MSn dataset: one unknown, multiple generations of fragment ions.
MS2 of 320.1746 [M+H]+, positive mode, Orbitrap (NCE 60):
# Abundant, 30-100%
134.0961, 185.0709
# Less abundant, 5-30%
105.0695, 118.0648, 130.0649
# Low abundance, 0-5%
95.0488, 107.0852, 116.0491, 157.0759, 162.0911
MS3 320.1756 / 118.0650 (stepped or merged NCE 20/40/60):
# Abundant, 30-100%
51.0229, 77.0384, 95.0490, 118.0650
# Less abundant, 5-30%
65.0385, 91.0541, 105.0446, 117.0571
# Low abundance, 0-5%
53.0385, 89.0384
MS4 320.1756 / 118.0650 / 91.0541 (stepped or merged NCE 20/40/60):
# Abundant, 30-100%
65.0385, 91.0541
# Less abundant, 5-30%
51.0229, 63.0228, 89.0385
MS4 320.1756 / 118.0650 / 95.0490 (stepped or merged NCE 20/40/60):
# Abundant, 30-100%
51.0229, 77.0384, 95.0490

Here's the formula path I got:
C20H22N3O+, minus C12H14N2O gives C8H8N+, minus CHN gives C7H7+
FORMULA: C20H21N3O
SMILES: Cc1ccc(N(C)C(=O)c2cnn(-c3ccccc3)c2C)c(C)c1
